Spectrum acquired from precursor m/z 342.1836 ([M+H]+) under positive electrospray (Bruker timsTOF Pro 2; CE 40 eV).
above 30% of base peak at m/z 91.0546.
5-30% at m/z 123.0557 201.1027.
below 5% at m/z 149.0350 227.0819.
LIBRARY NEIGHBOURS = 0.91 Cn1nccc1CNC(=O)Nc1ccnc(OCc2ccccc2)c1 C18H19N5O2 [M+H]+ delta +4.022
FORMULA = C19H23N3O3
FRAGMENTS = 201.1027 C12H13N2O+; 149.0350 C7H5N2O2+; 123.0557 C6H7N2O+; 91.0546 C7H7+
GROUPS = urea, benzene ring, pyridine
SMILES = CC1(NC(=O)Nc2ccnc(OCc3ccccc3)c2)CCOCC1
